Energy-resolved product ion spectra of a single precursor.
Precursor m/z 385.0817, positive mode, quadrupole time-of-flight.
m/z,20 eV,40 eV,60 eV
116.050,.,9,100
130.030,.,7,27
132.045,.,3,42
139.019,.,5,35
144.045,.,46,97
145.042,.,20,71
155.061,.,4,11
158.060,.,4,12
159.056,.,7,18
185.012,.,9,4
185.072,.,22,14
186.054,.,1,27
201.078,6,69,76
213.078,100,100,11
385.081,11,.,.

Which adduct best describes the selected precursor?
[M+H]+
Top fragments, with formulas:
213.078 C11H9N4O+; 201.078 C10H9N4O+
Best-fit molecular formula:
C17H13ClN6O3
Structural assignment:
Cn1c(=O)c2ccccc2n2c(CNc3ccc(Cl)c([N+](=O)[O-])c3)nnc12
